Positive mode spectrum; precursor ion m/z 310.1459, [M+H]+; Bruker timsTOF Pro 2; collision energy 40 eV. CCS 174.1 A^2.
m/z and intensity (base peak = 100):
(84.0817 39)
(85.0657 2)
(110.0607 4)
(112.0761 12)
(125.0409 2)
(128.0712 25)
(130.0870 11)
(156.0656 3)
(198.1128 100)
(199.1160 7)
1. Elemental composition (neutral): C16H20FNO4
2. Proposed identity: 1-[4-(4-fluorophenoxy)butanoyl]-3-methylpyrrolidine-3-carboxylic acid
3. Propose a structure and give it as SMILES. C(COc1ccc(F)cc1)CC(=O)N1CCC(C)(C(=O)O)C1
